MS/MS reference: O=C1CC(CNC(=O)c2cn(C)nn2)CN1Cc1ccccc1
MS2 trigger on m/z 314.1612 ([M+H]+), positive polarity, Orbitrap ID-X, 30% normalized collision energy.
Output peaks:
big peaks: 91.054
mid-size peaks: 82.029 / 144.081 / 146.097 / 160.076 / 172.076 / 179.082 / 268.145
small peaks: 120.081 / 174.092 / 205.134 / 286.156
